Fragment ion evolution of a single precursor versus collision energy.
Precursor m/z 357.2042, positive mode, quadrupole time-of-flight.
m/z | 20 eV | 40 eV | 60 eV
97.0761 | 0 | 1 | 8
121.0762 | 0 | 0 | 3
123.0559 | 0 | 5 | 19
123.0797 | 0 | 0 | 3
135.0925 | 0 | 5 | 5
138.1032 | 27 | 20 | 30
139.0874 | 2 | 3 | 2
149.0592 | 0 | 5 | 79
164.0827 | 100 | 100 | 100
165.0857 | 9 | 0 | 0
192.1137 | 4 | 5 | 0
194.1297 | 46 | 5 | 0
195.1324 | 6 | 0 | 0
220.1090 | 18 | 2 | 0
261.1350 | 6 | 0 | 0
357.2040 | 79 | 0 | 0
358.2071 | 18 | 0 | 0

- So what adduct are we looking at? [M+H]+
- Can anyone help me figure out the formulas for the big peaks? 220.1090 C11H14N3O2+, 194.1297 C10H16N3O+, 164.0827 C8H10N3O+, 138.1032 C7H12N3+, 123.0559 C6H7N2O+
- Molecular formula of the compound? C18H24N6O2
- Assigned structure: N(C(=O)C1CC(=O)N(C)C1c1cnn(C)c1C)c1cc(CC)nc(C)n1
